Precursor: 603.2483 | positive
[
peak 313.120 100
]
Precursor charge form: [2M+Na]+. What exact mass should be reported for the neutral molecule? 290.1300. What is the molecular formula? C12H22N2O4S. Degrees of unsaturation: 3. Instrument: Bruker timsTOF Pro 2. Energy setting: 20 eV. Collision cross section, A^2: 234.2.
